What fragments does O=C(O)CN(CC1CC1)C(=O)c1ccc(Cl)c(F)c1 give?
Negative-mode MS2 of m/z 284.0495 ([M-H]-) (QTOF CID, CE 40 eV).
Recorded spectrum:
108.984 (40) 128.991 (100) 129.021 (4) 164.999 (5) 171.001 (4) 184.077 (34) 185.006 (2)
Collision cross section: 164.3
